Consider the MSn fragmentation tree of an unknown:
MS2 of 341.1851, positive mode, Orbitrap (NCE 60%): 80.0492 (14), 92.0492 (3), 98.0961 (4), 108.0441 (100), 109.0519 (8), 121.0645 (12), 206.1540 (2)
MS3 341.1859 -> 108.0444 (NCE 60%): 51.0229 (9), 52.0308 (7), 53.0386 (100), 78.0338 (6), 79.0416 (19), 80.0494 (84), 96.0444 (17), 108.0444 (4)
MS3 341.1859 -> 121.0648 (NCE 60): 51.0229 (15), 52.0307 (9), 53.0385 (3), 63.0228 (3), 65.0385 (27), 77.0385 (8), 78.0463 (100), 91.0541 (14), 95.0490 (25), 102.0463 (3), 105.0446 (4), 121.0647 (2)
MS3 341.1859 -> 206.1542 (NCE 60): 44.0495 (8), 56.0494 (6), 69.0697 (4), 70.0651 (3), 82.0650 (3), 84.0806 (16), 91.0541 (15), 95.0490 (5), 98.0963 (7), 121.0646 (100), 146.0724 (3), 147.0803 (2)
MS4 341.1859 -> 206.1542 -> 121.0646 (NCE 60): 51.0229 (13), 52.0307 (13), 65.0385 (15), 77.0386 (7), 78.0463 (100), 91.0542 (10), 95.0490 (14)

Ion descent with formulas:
C20H25N2O3+ -(C14H19NO2)-> C6H6NO+
C20H25N2O3+ -(C12H16N2O2)-> C8H9O+
C20H25N2O3+ -(C7H5NO2)-> C13H20NO+ -(C5H11N)-> C8H9O+
What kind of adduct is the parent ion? [M+H]+. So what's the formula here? C20H24N2O3. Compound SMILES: COc1ccc(CC2CCN(C(=O)C(O)c3cccnc3)CC2)cc1.
